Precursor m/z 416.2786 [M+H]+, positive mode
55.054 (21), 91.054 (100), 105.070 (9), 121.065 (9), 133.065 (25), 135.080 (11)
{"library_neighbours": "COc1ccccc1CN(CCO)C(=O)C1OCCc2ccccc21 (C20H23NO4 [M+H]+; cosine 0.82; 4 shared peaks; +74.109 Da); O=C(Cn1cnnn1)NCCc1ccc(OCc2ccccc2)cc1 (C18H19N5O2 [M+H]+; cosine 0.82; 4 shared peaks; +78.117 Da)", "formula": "C25H37NO4", "diagnostic_ions": "91.054 = benzyl/tropylium", "groups": "phenol; alcohol; secondary amine; benzene ring", "name": "salmeterol", "smiles": "OCc1cc(C(O)CNCCCCCCOCCCCc2ccccc2)ccc1O", "instrument": "Orbitrap ID-X", "collision_energy": "NCE 60%"}
